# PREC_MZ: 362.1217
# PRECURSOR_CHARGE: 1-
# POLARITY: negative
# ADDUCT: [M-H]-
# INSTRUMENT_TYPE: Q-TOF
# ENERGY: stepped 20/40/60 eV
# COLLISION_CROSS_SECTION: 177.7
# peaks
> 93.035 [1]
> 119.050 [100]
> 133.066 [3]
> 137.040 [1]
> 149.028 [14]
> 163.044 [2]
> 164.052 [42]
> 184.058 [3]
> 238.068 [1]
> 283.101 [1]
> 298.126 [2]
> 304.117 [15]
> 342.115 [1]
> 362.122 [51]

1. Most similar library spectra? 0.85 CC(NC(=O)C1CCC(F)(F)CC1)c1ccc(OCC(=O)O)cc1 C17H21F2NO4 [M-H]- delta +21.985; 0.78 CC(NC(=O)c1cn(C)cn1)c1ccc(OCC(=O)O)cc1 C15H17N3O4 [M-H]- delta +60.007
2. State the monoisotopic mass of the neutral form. 363.1282
3. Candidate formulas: C19H19F2NO4 (+2.1 ppm), C11H26FN3O5S2 (-2.2 ppm), C19H22FNO3S (-4.0 ppm), C13H28F2NO2PS2 (+6.2 ppm), C14H18ClN9O (-9.1 ppm); 89 CHNOPSFCl formulas within 10 ppm
4. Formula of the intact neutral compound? C19H19F2NO4
5. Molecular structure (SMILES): C(=O)(O)COc1ccc(C(C)NC(=O)C(C)c2c(F)cccc2F)cc1
